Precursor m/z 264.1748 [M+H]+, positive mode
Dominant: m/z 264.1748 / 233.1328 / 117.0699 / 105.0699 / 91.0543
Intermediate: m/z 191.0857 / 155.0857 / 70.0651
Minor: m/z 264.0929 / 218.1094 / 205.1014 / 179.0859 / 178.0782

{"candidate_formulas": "C19H21N (+0.5 ppm), C9H19F2N7 (+2.0 ppm), C11H25N3O2S (+2.9 ppm), C16H22FNO (-3.9 ppm)", "formula": "C19H21N", "smiles": "CNCCC=C1c2ccccc2CCc2ccccc21", "name": "nortriptyline", "instrument": "Orbitrap ID-X", "collision_energy": "NCE 20"}
